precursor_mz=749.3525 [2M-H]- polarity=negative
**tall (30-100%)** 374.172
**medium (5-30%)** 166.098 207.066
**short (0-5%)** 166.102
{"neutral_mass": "375.1794", "formula": "C19H25N3O5", "smiles": "c1c(C(C)(C)C)n[nH]c1C(=O)NC(CC(=O)O)c1ccc(OC)c(OC)c1", "instrument": "Bruker timsTOF Pro 2", "collision_energy": "40 eV", "ccs": "268.9"}
